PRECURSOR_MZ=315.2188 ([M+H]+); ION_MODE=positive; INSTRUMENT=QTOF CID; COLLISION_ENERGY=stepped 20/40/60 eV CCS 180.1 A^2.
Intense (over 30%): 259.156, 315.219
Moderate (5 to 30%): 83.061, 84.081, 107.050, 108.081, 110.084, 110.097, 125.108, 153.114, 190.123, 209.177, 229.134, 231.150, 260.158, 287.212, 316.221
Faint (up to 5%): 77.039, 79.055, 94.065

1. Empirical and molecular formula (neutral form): C18H26N4O
2. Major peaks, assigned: 259.156 C14H19N4O+, 209.177 C11H21N4+, 190.123 C12H16NO+, 153.114 C7H13N4+, 108.081 C7H10N+, 107.050 C7H7O+, 94.065 C6H8N+, 84.081 C5H10N+
3. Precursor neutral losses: C4H8 (butene) to 259.156
4. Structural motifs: tertiary amine, benzene ring
5. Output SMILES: CC1(C)CN(Cc2cn(C(C)(C)C)nn2)Cc2ccccc2O1
6. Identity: 4-[(1-tert-butyl-1H-1,2,3-triazol-4-yl)methyl]-2,2-dimethyl-2,3,4,5-tetrahydro-1,4-benzoxazepine
